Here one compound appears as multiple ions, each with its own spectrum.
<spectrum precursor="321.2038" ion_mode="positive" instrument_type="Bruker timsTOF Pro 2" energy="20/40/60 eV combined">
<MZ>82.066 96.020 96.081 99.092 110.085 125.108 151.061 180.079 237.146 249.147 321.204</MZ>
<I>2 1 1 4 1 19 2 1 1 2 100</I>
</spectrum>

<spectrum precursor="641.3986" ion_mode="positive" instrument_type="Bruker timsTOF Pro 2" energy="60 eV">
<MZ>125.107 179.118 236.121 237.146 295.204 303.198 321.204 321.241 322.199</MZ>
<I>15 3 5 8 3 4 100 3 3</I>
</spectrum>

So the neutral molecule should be 320.1965 from 321.2038 as [M+H]+, 320.1957 from 641.3986 as [2M+H]+.
1. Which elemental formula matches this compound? C15H24N6O2
2. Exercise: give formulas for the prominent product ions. from the [M+H]+ precursor, 125.108 C7H13N2+, 99.092 C5H11N2+
3. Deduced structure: O=C(NCC1CN2CCN1CC2)c1cn(C2CCOCC2)nn1
